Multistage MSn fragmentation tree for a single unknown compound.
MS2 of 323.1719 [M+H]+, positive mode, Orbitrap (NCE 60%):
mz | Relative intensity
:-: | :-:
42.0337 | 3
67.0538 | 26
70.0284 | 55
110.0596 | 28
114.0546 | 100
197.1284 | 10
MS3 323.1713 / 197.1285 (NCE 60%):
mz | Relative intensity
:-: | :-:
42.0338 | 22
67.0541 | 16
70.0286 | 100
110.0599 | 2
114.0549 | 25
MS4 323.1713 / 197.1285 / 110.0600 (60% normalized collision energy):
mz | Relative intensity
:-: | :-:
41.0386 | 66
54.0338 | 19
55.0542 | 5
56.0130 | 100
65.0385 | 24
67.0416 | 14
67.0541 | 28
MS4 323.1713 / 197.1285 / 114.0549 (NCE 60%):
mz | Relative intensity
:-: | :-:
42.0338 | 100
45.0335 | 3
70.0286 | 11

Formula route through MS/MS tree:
C15H23N4O4+, minus C5H6N2O2 gives C10H17N2O2+, minus C4H9NO gives C6H8NO+
C15H23N4O4+, minus C5H6N2O2 gives C10H17N2O2+, minus C5H9N gives C5H8NO2+
FORMULA: C15H22N4O4
SMILES: O(c1cncc(OC)n1)C1CCCN(C(=O)N2CCOCC2)C1
